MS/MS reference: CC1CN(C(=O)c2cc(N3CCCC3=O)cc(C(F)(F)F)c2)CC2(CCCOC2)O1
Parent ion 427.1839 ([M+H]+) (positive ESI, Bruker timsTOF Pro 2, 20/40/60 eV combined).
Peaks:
77.0393=2 79.0549=8 97.0654=100 172.0376=3 180.0627=3 200.0326=3 200.0695=4 228.0637=42 256.0589=74 313.1174=6 314.1041=3 331.1280=8 343.1279=26 427.1850=64
Ion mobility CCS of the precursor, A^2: 200.5
